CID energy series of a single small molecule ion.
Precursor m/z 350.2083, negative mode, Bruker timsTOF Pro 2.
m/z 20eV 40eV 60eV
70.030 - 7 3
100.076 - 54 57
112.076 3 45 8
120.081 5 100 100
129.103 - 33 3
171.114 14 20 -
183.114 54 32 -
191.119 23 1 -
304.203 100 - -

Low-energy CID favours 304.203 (C17H26N3O2-), whereas high-energy CID favours 120.081 (C8H10N-).
- How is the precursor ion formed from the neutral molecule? [M+HCOO]-
- What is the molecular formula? C17H27N3O2
- Write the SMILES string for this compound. Cc1cc(C)cc(NCCC(=O)NCCC(=O)NC(C)C)c1
